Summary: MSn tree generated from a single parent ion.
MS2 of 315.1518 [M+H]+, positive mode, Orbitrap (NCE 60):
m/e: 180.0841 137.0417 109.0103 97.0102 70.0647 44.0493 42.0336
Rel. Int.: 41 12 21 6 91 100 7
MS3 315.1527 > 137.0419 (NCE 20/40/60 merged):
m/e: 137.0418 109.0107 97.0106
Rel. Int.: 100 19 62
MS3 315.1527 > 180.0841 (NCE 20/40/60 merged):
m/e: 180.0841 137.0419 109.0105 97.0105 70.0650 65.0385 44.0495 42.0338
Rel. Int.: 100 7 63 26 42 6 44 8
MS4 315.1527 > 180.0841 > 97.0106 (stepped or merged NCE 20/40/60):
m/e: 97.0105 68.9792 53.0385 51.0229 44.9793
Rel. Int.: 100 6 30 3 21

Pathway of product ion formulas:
C18H23N2OS+ -(C10H14N2O)-> C8H9S+
C18H23N2OS+ -(C8H9NO)-> C10H14NS+ -(C5H9N)-> C5H5S+
Formula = C18H22N2OS
Smiles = Cc1ccccc1NC(=O)CN1CCC(c2cccs2)CC1
